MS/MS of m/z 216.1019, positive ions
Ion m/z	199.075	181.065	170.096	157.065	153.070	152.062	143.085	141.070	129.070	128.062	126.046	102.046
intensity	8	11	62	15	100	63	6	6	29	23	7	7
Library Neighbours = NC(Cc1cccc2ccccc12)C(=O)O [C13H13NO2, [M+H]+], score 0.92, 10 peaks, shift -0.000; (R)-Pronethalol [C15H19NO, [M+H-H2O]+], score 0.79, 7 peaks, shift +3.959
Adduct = [M+H]+
Formula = C13H13NO2
Rdbe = 8
Class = Benzenoids > Naphthalenes
Groups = carboxylic acid, primary amine, benzene ring
Smiles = NC(Cc1ccc2ccccc2c1)C(=O)O
Name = 3-(2-Naphthyl)-L-alanine
Instrument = Orbitrap ID-X, MSn scans merged into one pseudo-MS2
Collision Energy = NCE 20/30/40/60 merged
